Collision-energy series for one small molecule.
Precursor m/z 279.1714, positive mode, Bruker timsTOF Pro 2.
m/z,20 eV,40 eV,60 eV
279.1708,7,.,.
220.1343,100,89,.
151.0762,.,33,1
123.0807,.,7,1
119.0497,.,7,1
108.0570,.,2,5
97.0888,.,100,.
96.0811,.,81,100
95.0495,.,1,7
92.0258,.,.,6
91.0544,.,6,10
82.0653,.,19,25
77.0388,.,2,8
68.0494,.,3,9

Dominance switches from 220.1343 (C13H18NO2+) to 96.0811 (C6H10N+) across the collision energy range.
1. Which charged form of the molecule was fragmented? [M+H]+
2. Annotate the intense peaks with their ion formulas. 220.1343 C13H18NO2+; 151.0762 C9H11O2+; 97.0888 C6H11N+; 96.0811 C6H10N+; 91.0544 C7H7+; 82.0653 C5H8N+
3. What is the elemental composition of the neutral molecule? C15H22N2O3
4. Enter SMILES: COc1ccc(OCCN2CCCC2CC(N)=O)cc1
5. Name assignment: 2-{1-[2-(4-methoxyphenoxy)ethyl]pyrrolidin-2-yl}acetamide
